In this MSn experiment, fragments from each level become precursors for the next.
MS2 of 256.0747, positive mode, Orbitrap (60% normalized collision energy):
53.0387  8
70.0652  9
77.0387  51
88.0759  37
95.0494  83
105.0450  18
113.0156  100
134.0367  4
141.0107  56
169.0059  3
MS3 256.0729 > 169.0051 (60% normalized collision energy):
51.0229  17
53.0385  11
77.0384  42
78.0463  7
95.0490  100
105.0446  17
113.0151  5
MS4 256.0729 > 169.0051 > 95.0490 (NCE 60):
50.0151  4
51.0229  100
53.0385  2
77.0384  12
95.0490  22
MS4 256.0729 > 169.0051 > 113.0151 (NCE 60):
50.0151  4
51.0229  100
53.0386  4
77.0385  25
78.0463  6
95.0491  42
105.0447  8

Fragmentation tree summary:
C12H15ClNO3+ -(C4H9NO)-> C8H6ClO2+ -(C2O2)-> C6H6Cl+
ADDUCT	[M+H]+
FORMULA	C12H14ClNO3
SMILES	O=C(O)C(c1ccc(Cl)cc1)N1CCOCC1
